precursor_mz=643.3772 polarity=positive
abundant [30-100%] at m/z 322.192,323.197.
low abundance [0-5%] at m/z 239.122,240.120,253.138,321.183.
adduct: [2M+H]+
formula: C20H23N3O
precursor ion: C40H47N6O2+
rdbe: 11
instrument: Bruker timsTOF Pro 2
collision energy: 40 eV
ccs: 250.0
